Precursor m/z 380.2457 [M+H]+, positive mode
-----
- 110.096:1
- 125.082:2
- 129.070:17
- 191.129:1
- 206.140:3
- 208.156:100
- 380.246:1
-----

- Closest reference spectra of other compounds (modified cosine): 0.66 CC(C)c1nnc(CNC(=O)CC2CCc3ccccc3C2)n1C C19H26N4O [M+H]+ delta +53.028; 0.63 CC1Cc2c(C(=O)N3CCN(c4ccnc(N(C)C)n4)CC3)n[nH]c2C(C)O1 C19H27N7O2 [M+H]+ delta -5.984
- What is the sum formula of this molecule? C22H29N5O
- What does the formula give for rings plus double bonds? 11
- Resolved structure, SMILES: O=C(CC1CCc2ccccc2C1)N1CCC(c2nnc3n2CCNC3)CC1
- Which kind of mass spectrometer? Orbitrap ID-X
- Collision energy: 45% (normalized)
